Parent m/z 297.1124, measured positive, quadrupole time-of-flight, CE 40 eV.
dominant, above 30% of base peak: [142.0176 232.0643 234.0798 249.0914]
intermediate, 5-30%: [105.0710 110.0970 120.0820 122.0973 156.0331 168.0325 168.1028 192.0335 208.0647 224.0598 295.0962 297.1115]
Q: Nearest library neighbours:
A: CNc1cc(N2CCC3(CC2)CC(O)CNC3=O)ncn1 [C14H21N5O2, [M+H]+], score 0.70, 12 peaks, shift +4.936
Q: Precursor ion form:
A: [M+H]+
Q: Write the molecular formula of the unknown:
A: C13H17ClN4O2
Q: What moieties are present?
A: lactam; alcohol; piperidine; pyrimidine; aryl chloride
Q: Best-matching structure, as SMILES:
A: O=C1NCC(O)CC12CCN(c1ncc(Cl)cn1)CC2
